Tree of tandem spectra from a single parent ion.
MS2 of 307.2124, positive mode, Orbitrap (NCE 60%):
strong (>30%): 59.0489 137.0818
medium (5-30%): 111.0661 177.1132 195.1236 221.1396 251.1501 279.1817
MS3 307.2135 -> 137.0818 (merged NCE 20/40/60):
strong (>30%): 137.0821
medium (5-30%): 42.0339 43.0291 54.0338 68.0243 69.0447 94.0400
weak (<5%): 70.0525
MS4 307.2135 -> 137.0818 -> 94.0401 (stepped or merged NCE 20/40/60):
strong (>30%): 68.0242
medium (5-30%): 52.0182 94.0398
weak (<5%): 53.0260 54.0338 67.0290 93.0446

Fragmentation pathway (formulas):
C16H27N4O2+ -(C10H18O2)-> C6H9N4+ -(C2H5N)-> C4H4N3+
Q: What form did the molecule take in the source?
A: [M+H]+
Q: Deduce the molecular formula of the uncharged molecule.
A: C16H26N4O2
Q: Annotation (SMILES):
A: COCCn1c(C2CCC2)nnc1N1CCOC2(CCC2)C1
